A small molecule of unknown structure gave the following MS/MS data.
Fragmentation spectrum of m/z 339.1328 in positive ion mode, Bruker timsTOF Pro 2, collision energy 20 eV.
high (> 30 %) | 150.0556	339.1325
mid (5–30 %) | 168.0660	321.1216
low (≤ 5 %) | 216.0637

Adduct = [M+H]+
Precursor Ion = C17H18F3N2O2+
Formula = C17H17F3N2O2
Smiles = O=C(Nc1ccc(CCC(F)(F)F)cc1)c1coc(C2CCC2)n1
